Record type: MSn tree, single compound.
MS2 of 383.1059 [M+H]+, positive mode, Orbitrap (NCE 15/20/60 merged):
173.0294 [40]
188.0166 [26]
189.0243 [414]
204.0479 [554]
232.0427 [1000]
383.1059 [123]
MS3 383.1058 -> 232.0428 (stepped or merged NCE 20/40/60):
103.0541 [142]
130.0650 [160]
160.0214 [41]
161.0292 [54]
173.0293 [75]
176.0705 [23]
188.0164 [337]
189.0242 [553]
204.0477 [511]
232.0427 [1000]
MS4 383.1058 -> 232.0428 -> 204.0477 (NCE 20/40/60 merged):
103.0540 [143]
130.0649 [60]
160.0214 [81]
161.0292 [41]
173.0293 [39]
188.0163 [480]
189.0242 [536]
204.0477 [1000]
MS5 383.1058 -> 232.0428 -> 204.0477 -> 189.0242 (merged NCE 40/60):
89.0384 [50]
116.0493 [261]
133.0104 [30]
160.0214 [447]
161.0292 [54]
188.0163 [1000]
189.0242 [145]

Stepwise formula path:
C20H19N2O4S+ -(C8H9NO2)-> C12H10NO2S+ -(CO)-> C11H10NOS+ -(CH3)-> C10H7NOS+
FORMULA	C20H18N2O4S
SMILES	COc1cccc2c(SCC(=O)Nc3ccc4c(c3)OCCO4)nccc12
